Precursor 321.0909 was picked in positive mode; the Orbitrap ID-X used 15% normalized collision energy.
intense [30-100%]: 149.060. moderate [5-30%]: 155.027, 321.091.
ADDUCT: [M+H]+
NEUTRAL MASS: 320.0831
CANDIDATE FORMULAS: C15H22ClFS2 (+0.2 ppm), C15H16N2O4S (+1.7 ppm), C12H20ClF3O2S (+3.6 ppm); 42 CHNOPSFCl formulas within 5 ppm
FORMULA: C15H16N2O4S
PRECURSOR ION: C15H17N2O4S+
FRAGMENTS: 155.027 C6H7N2OS+, 149.060 C9H9O2+
SMILES: COc1cc(C(=O)NCc2nc(C)c(C(=O)O)s2)ccc1C
